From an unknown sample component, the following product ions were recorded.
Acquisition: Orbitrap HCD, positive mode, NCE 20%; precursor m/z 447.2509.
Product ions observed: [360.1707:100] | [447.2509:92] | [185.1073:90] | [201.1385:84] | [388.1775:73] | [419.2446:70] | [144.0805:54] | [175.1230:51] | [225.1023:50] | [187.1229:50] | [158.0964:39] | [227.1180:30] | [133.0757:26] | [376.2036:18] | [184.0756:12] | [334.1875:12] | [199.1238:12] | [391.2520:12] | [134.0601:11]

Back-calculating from [M+H]+, 447.2509 - 1.0073 yields a neutral mass of 446.2436 Da.
My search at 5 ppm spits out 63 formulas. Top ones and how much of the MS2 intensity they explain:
C16H32FN10O2P +1.1 ppm, 91%
C22H31FN6O3 -1.2 ppm, 87%
C25H30N6O2 +1.3 ppm, 97%
C23H35N4O3P -2.4 ppm, 86%
C24H35ClN4O2 -2.8 ppm, 86%
We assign C25H30N6O2, which fits the MS/MS peaks best (+1.3 ppm; RDBE = 14).
Top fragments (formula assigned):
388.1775 C22H22N5O2+, loss of C3H9N
175.1230 C11H15N2+, loss of C14H16N4O2
158.0964 C11H12N+, loss of C14H19N5O2
144.0805 C10H10N+, loss of C15H21N5O2
134.0601 C8H8NO+, loss of C17H23N5O
133.0757 C8H9N2+, loss of C17H22N4O2
Assigned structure Cc1cc(C(=O)NC(C)C)ccc1NC(=O)c1nnn(-c2cccc3c2CCN(C)C3)c1C; molecular formula C25H30N6O2.
